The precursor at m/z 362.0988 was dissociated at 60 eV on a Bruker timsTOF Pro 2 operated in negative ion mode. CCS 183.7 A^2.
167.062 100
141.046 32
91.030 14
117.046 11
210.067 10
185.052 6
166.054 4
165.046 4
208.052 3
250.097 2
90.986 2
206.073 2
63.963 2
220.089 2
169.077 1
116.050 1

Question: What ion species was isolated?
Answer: [M-H]-
Question: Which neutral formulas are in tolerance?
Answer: C17H18FN3O3S (+2.2 ppm), C15H20F3N3S2 (+2.8 ppm), C13H24ClF2NO4S (-6.0 ppm), C22H18ClNO2 (+9.6 ppm); 106 CHNOPSFCl formulas within 10 ppm
Question: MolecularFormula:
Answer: C17H18FN3O3S
Question: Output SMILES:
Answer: O=C(NCC1CCS(=O)(=O)C1)c1cccnc1Nc1ccccc1F
Question: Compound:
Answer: N-[(1,1-dioxo-1lambda6-thiolan-3-yl)methyl]-2-[(2-fluorophenyl)amino]pyridine-3-carboxamide
